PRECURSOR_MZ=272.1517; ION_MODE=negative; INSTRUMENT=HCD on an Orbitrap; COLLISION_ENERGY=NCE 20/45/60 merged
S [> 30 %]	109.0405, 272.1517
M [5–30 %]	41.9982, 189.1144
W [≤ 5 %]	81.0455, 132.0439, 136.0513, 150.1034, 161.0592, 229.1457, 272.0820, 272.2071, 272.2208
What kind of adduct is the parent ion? [M-H]-
So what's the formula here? C14H19N5O
Molecular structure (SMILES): c1(NCc2nc(C)cc(=O)[nH]2)cc(CC(C)C)ncn1
